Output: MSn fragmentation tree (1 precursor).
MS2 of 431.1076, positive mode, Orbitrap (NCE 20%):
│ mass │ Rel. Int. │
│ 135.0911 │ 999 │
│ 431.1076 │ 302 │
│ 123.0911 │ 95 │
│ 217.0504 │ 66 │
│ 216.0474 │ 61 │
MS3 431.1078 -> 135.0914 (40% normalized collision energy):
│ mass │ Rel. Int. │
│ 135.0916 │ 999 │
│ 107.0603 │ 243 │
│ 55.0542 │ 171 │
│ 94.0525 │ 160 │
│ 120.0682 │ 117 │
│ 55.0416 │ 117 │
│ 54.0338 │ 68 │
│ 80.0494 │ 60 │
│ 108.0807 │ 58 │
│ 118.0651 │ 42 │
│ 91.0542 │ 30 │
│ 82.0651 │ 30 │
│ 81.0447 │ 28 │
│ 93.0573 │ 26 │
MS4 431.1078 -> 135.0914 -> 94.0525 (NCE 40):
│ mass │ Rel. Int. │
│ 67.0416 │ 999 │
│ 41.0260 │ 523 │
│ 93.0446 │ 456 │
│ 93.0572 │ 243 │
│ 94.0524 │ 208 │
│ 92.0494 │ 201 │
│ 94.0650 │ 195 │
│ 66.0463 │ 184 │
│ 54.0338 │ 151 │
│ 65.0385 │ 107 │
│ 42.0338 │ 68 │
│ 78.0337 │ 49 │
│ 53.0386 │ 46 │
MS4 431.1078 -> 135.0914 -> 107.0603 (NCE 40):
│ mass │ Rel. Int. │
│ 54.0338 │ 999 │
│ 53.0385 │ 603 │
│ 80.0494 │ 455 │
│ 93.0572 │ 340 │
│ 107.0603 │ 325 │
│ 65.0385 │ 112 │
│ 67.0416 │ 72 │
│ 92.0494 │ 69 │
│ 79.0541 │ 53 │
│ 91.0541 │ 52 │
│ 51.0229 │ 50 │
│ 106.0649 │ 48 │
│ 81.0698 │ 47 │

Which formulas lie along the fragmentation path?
C20H24BrN4O2+ -(C12H13BrN2O2)-> C8H11N2+ -(C3H5)-> C5H6N2+
C20H24BrN4O2+ -(C12H13BrN2O2)-> C8H11N2+ -(C2H4)-> C6H7N2+
ADDUCT	[M+H]+
FORMULA	C20H23BrN4O2
SMILES	O=C(NCc1cnc2n1CCCC2)C1CCCN1C(=O)c1ccc(Br)cc1
